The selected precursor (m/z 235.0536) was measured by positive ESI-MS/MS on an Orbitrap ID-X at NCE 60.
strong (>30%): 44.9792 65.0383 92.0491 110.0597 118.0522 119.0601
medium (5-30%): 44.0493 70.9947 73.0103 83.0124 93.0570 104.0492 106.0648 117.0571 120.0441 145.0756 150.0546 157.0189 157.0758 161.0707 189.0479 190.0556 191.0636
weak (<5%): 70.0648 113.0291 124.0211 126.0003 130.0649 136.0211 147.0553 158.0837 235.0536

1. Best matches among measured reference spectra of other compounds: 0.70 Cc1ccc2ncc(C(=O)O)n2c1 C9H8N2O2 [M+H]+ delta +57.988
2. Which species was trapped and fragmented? [M+H]+
3. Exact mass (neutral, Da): 234.0463
4. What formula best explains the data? C11H10N2O2S
5. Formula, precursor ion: C11H11N2O2S+
6. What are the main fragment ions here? 191.0636 C10H11N2S+; 190.0556 C10H10N2S+; 189.0479 C10H9N2S+; 157.0189 C6H7NO2S+; 124.0211 C6H6NS+; 113.0291 C5H7NS+; 93.0570 C6H7N+; 92.0491 C6H6N+
7. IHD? 8
8. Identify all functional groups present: carboxylic acid, pyridine, thiazole
9. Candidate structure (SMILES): Cc1nc(Cc2ccccn2)sc1C(=O)O
10. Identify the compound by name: 4-methyl-2-(pyridin-2-ylmethyl)-1,3-thiazole-5-carboxylic acid
